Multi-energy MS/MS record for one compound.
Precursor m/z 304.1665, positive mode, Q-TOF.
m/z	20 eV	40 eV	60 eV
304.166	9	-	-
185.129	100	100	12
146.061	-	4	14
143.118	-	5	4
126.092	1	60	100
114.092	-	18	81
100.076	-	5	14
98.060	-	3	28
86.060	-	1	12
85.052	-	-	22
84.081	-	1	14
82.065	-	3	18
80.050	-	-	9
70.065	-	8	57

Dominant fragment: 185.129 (C9H17N2O2+) at low energy, 126.092 (C7H12NO+) at high energy.
ADDUCT	[M+H]+
FORMULA	C16H21N3O3
SMILES	CC(=O)NCC1CN(C(C)c2nc3ccccc3o2)CCO1
